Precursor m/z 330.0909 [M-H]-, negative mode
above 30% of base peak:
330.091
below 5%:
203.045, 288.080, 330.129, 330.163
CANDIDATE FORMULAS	C11H24Cl2N3O2P (-0.4 ppm), C17H18NO4P (+2.5 ppm), C16H17N3O3S (-2.7 ppm), C9H22N3O6PS (+4.5 ppm); 34 CHNOPSFCl formulas within 5 ppm
FORMULA	C16H17N3O3S
FRAGMENTS	288.080 C14H14N3O2S-
NEUTRAL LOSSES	C2H2O (ketene) to 288.080
GROUPS	ester, amide, benzene ring
NAME	3-[(5-cyclopentyl-1,3,4-thiadiazol-2-yl)carbamoyl]phenyl acetate
SMILES	CC(=O)Oc1cccc(C(=O)Nc2nnc(C3CCCC3)s2)c1
INSTRUMENT	Orbitrap ID-X
COLLISION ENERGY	20% (normalized)
